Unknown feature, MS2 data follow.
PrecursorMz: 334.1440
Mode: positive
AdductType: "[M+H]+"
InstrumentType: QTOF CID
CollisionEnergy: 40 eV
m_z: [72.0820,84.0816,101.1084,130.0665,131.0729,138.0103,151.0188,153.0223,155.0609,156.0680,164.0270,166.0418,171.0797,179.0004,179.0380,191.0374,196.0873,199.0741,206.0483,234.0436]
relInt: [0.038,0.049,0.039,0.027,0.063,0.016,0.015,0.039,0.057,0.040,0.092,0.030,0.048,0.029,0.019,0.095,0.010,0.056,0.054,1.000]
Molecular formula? C16H20ClN5O
Please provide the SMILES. Cc1cn(-c2ccc(Cl)cc2)nc1NC(=O)N1CC(N(C)C)C1
